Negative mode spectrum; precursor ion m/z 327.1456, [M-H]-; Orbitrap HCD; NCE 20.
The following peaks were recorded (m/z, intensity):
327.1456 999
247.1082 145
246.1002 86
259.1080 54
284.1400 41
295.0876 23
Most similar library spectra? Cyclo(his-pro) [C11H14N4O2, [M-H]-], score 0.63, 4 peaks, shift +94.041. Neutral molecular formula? C17H20N4O3. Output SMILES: C(CCN1C(=O)NC(Cc2cnc[nH]2)C1=O)c1cccc(OC)c1.
